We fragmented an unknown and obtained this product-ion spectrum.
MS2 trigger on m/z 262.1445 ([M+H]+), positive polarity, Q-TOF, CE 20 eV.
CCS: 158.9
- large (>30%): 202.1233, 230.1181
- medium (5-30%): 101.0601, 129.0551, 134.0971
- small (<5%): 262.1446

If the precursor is [M+H]+, then M = 262.1445 - 1.0073 = 261.1372 Da.
Mass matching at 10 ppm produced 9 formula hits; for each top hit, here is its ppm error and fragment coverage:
C15H19NO3 +2.8 ppm, 100%
C10H20ClN5O +6.1 ppm, 74%
C9H20N5O2P +6.7 ppm, 42%
C8H16FN7O2 +8.7 ppm, 32%
Discriminating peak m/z 129.0551: C15H19NO3 explains as C6H9O3+; C10H20ClN5O has no candidate.
Formula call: C15H19NO3 | +2.8 ppm | RDBE 7
Product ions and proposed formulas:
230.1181 C14H16NO2+, loss of methanol (CH4O)
202.1233 C13H16NO+, loss of C2H4O2
134.0971 C9H12N+, loss of C6H8O3
129.0551 C6H9O3+, loss of C9H11N
101.0601 C5H9O2+, loss of C10H11NO
Possible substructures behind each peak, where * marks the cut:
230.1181 *C(=O)CCCC(=O)N1CCc2c(C)cccc21
202.1233 *CCCC(=O)N1CCc2c(C)cccc21
134.0971 *N1CCc2c(C)cccc21
129.0551 *C(=O)CCCC(=O)OC
With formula C15H19NO3, the structure that explains the spectrum is COC(=O)CCCC(=O)N1CCc2c(C)cccc21.
